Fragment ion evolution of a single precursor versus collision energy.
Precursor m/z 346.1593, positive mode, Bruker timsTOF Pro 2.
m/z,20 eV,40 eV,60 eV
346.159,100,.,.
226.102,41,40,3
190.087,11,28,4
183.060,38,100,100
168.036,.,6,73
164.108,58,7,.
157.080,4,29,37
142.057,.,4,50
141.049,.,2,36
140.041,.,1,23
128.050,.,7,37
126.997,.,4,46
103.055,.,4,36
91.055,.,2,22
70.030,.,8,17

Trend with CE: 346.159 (C18H24N3O2S+) dominant early, 183.060 (C8H11N2OS+) dominant late.
Adduct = [M+H]+
Formula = C18H23N3O2S
Smiles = CC(C)(C)c1cnc(NC(=O)N2CCOCC2c2ccccc2)s1
